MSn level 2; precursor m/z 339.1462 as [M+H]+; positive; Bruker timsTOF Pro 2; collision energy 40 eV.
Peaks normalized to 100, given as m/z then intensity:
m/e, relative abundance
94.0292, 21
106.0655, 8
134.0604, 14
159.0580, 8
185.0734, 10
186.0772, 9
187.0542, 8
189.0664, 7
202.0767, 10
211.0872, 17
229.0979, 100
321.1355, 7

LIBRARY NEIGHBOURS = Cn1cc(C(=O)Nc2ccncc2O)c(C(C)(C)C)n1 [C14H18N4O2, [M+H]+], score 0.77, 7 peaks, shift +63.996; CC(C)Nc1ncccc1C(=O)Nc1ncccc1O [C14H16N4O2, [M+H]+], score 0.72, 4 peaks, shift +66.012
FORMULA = C18H18N4O3
PRECURSOR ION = C18H19N4O3+
FRAGMENTS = 321.1355 C18H17N4O2+; 229.0979 C13H13N2O2+; 211.0872 C13H11N2O+; 185.0734 C11H9N2O+; 94.0292 C5H4NO+
SMILES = C1(c2cc(C(=O)Nc3ncccc3O)c3c(C(C)C)noc3n2)CC1
